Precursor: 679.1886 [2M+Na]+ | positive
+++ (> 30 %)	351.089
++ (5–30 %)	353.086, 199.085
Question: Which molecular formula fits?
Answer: C16H16N4O2S
Question: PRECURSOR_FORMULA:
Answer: C32H32N8NaO4S2+
Question: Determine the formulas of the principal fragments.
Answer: 199.085 C10H12N2NaO+
Question: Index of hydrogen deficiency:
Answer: 11
Question: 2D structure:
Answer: CN(C)C(=O)c1cccc(NCc2nc(-c3cccs3)no2)c1
Question: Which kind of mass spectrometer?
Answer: Bruker timsTOF Pro 2
Question: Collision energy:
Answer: stepped 20/40/60 eV
Question: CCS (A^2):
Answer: 242.5
